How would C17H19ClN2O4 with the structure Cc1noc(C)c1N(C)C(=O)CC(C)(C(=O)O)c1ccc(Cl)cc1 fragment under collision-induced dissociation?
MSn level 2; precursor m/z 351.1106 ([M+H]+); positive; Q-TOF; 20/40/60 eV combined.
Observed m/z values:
86.0607  65
115.0552  94 C9H7+
116.0627  107 C9H8+
127.0876  30 C6H11N2O+
128.0629  28 C10H8+
151.0320  87 C9H8Cl+
153.0668  172
155.0266  76 C8H8ClO+
163.0319  51 C10H8Cl+
165.0471  31 C10H10Cl+
179.0267  56 C10H8ClO+
191.0267  55 C11H8ClO+
194.0742  27 C11H13ClN+
197.0374  38 C10H10ClO2+
207.0459  38
222.0691  999 C12H13ClNO+
264.0795  987
305.1070  167 C16H18ClN2O2+
333.1014  241 C17H18ClN2O3+
351.1125  35 C17H20ClN2O4+
